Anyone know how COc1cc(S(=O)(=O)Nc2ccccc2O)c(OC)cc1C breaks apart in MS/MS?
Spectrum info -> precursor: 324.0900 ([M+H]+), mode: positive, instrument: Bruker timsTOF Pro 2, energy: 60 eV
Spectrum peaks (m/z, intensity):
77.039 ... 45
80.049 ... 58
91.055 ... 70
105.034 ... 21
108.045 ... 15
109.053 ... 71
109.065 ... 30
137.060 ... 100
